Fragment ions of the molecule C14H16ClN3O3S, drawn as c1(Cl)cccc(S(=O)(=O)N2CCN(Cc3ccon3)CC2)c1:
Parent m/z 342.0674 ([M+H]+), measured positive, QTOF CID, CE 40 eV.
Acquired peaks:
<pre>
68.050|2%
82.053|3%
83.038|5%
83.061|6%
84.069|4%
85.076|9%
97.076|47%
99.091|3%
110.048|2%
121.076|3%
125.071|8%
138.103|2%
273.046|100%
</pre>
